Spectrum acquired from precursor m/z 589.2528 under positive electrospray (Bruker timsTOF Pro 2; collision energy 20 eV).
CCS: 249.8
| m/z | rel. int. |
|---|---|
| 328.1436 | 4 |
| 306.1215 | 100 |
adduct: [2M+Na]+
neutral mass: 283.1321
formula: C16H17N3O2
precursor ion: C32H34N6NaO4+
